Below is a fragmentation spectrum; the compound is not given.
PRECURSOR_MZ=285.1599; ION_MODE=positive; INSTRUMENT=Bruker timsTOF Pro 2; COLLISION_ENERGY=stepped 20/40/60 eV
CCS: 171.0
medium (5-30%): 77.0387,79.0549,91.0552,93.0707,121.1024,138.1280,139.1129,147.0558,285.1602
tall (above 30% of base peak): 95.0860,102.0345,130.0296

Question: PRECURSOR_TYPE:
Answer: [M+H]+
Question: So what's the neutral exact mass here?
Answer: 284.1525
Question: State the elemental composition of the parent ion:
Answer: C17H21N2O2+
Question: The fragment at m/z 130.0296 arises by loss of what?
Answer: C9H17NO
Question: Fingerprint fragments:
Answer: 77.0387 = phenyl
Question: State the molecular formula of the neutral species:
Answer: C17H20N2O2
Question: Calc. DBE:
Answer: 9
Question: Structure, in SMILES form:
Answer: N#Cc1cccc(C(=O)NCC2CCOC3(CCC3)C2)c1
